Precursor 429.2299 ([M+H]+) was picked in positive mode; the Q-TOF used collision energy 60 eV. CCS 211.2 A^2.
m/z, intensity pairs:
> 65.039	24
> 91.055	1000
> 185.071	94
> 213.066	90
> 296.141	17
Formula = C26H28N4O2
Smiles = O=C(c1ccc2c(=O)n3c(nc2c1)CCC3)N1CCC2(CCN(Cc3ccccc3)C2)C1
Name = 6-{7-benzyl-2,7-diazaspiro[4.4]nonane-2-carbonyl}-1H,2H,3H,9H-pyrrolo[2,1-b]quinazolin-9-one
